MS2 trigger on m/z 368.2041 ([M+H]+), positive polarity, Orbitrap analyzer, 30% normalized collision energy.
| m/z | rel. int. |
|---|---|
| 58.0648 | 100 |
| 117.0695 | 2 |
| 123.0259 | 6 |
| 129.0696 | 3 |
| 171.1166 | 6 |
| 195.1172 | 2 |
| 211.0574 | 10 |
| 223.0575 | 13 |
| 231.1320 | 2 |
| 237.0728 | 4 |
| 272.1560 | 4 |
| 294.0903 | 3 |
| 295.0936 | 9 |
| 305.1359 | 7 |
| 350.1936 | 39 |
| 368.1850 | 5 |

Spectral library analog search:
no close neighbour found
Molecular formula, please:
C23H29NOS
Structurally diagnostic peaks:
58.0648 = dimethyliminium
What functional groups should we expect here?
alcohol; tertiary amine; thioether; benzene ring
Candidate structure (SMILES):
CN(C)CC1CCCCC1C1(O)c2ccccc2CSc2ccccc21
